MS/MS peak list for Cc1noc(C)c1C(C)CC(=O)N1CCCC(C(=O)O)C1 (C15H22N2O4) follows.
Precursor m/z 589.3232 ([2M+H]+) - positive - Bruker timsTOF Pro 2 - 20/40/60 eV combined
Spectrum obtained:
strong (>30%): 295.166 [C15H23N2O4+]
medium (5-30%): 130.087 [C6H12NO2+] 124.074 [C7H10NO+] 112.077 [C6H10NO+]
weak (<5%): 277.153 [C15H21N2O3+] 184.097 [C9H14NO3+]
Ion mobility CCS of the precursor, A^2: 225.7
